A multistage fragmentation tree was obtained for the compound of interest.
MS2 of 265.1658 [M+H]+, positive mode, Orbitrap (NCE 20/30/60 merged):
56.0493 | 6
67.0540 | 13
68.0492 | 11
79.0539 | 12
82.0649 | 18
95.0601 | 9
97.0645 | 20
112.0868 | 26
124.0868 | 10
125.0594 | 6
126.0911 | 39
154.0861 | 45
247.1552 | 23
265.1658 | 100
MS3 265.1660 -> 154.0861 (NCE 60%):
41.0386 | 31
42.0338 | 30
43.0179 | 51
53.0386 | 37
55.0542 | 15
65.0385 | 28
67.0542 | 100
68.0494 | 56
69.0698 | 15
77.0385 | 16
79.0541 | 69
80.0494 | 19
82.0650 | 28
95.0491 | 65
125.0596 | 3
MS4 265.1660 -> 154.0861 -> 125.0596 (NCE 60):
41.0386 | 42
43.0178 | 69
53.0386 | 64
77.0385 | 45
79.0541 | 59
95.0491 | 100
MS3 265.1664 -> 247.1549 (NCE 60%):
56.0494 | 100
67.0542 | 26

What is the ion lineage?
C13H21N4O2+ -(C5H9N3)-> C8H12NO2+ -(CH3N)-> C7H9O2+
C13H21N4O2+ -(H2O)-> C13H19N4O+
Formula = C13H20N4O2
Smiles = Cc1c(NC(=O)C23CNCC2CCOC3)cnn1C
